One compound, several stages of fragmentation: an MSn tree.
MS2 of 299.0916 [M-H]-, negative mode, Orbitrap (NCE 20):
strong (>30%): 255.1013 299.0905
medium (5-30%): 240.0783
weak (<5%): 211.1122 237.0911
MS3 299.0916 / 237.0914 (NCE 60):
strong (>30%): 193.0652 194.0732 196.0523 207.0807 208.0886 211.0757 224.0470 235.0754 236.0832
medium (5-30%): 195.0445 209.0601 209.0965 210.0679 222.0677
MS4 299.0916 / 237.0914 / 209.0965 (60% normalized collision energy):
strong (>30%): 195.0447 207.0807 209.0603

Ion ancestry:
C17H15O5-, minus CH2O3 gives C16H13O2-, minus CO gives C15H13O-
1. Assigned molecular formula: C17H16O5
2. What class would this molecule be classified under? Phenylpropanoids and polyketides / Depsides and depsidones
3. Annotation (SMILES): Cc1cc(O)c(C)c2c1Oc1c(C)c(O)cc(C)c1C(=O)O2
